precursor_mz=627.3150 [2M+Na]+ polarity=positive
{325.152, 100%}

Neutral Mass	302.1630
Formula	C17H22N2O3
Precursor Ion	C34H44N4NaO6+
Fragments	325.152 C17H22N2NaO3+
Instrument	Bruker timsTOF Pro 2
Collision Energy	stepped 20/40/60 eV
Ccs	247.6
